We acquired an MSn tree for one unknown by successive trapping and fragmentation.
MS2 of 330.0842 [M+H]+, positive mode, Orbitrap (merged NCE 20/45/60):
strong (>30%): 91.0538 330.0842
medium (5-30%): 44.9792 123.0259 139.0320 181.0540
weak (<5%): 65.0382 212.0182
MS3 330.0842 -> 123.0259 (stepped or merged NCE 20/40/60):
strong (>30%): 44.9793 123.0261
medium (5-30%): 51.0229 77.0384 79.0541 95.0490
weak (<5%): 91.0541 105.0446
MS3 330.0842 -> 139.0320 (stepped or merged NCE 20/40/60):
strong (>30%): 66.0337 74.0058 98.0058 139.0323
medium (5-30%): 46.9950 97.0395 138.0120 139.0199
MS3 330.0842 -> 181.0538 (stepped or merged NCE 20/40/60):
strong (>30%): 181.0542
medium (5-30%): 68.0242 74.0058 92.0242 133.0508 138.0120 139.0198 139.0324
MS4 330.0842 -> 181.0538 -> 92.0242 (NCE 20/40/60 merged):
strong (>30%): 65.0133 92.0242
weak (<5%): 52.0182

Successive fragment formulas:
C15H16N5S2+ -(C8H9N5S)-> C7H7S+
C15H16N5S2+ -(C9H9N3S)-> C6H7N2S+
- Empirical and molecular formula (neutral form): C15H15N5S2
- Give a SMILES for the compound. n1cn(-c2cc(C)nc(SC)n2)nc1SCc1ccccc1
- What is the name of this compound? 4-[3-(benzylsulfanyl)-1H-1,2,4-triazol-1-yl]-6-methyl-2-(methylsulfanyl)pyrimidine
